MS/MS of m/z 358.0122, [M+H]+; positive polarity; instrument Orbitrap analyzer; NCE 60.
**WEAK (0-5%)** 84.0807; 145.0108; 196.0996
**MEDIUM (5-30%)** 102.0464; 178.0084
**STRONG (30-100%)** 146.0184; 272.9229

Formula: C14H16INS
Precursor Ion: C14H17INS+
Fragments: 272.9229 C9H6IS+, 146.0184 C9H6S+
Neutral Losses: C5H11N (piperidine) to 272.9229
Groups: tertiary amine; benzene ring; piperidine; thiophene
Name: 1-[(5-iodo-1-benzothiophen-3-yl)methyl]piperidine
Smiles: Ic1ccc2scc(CN3CCCCC3)c2c1
